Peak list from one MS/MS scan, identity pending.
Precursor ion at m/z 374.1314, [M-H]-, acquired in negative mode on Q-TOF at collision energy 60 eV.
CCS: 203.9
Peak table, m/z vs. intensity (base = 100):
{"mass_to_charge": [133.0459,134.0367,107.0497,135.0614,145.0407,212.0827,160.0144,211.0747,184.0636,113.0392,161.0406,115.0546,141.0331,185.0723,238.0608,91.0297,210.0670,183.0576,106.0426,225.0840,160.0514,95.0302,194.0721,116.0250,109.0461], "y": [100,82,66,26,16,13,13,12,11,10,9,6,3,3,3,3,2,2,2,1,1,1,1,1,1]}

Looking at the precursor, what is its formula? C22H17FN3O2-
Assign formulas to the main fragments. 212.0827 C12H10N3O-, 161.0406 C10H6FO-, 160.0144 C7H2N3O2-, 145.0407 C8H5N2O-, 135.0614 C9H8F-, 133.0459 C9H6F-, 113.0392 C9H5-, 107.0497 C7H7O-
What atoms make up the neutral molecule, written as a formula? C22H18FN3O2
Present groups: amide; benzene ring; pyridine; aryl fluoride
Enter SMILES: O=C(Nc1ccc(NC(=O)C2CC2c2ccc(F)cc2)cn1)c1ccccc1
Identity: N-{5-[(1R,2R)-2-(4-fluorophenyl)cyclopropaneamido]pyridin-2-yl}benzamide
